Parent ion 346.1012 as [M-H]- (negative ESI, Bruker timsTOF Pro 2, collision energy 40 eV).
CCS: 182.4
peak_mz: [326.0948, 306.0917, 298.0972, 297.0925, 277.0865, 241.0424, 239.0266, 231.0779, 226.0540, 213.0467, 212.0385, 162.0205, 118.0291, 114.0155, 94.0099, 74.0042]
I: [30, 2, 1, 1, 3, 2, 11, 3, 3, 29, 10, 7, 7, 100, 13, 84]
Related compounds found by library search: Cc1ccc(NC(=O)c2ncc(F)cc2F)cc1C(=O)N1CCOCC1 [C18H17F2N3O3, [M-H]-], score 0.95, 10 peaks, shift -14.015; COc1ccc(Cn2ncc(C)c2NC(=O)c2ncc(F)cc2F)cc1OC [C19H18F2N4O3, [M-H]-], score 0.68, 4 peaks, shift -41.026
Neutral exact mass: 347.1081
Which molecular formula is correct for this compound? C17H15F2N3O3
Major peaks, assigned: 326.0948 C17H13FN3O3-; 239.0266 C13H4FN2O2-; 213.0467 C12H6FN2O-; 118.0291 C7H4NO-; 114.0155 C5H2F2N-; 94.0099 C5HFN-; 74.0042 C5N-
What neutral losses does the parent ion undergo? FH (hydrogen fluoride) to 326.0948
What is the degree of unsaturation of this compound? 11
Annotated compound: 3,5-difluoro-N-[3-(morpholine-4-carbonyl)phenyl]pyridine-2-carboxamide
Structure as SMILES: O=C(Nc1cccc(C(=O)N2CCOCC2)c1)c1ncc(F)cc1F
